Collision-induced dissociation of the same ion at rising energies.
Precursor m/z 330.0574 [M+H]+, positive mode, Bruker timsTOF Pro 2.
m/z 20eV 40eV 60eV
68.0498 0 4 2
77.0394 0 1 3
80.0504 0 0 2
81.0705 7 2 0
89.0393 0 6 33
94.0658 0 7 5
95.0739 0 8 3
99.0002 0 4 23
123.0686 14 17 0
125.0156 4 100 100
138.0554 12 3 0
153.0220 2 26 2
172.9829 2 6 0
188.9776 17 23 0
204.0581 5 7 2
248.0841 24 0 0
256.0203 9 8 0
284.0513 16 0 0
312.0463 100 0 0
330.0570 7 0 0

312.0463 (C14H15ClNO3S+) dominates at low energy and 125.0156 (C7H6Cl+) at high energy.
Fragments	312.0463 C14H15ClNO3S+, 284.0513 C13H15ClNO2S+, 188.9776 C7H6ClO2S+, 138.0554 C7H8NO2+, 125.0156 C7H6Cl+, 123.0686 C7H9NO+, 89.0393 C7H5+
Formula	C14H16ClNO4S
Smiles	c1cc(C)cc(S(=O)(=O)N2C3CCC2C(C(=O)O)C3)c1Cl
